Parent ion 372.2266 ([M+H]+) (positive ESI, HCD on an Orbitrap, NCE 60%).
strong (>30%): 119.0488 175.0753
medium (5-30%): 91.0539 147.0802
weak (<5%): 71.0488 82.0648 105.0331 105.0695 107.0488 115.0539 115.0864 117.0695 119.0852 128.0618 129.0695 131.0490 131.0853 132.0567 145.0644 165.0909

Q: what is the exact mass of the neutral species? 371.2209. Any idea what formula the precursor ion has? C21H30N3O3+. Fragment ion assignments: 175.0753 C11H11O2+, 147.0802 C10H11O+, 131.0853 C10H11+, 129.0695 C10H9+, 119.0852 C9H11+, 119.0488 C8H7O+, 117.0695 C9H9+, 91.0539 C7H7+. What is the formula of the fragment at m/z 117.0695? C9H9+. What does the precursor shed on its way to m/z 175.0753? C10H19N3O. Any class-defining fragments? 91.0539 = benzyl/tropylium. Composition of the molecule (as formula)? C21H29N3O3. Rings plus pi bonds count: 9. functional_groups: amide, urea, benzene ring, piperidine. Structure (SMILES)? CCN1CCN(C2CCN(C(=O)c3cccc(C4CCOC4)c3)CC2)C1=O.
